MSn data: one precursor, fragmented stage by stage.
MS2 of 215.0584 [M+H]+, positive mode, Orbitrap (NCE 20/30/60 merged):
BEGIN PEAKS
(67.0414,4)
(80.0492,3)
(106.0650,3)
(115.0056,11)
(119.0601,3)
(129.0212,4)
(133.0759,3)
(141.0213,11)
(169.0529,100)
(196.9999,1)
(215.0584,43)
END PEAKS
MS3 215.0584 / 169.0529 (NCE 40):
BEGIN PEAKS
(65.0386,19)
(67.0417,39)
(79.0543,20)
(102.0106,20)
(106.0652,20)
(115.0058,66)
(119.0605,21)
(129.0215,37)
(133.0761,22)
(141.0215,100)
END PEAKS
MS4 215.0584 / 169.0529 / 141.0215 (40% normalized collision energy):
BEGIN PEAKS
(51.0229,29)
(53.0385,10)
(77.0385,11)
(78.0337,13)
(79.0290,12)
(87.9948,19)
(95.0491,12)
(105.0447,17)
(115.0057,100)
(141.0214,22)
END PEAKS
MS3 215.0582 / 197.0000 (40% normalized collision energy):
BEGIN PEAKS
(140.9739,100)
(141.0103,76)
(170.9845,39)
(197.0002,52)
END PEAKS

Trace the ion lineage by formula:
C9H12ClN2O2+, minus CH2O2 gives C8H10ClN2+, minus C2H4 gives C6H6ClN2+
Formula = C9H11ClN2O2
Smiles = CC(C(=O)O)n1cc(Cl)c(C2CC2)n1
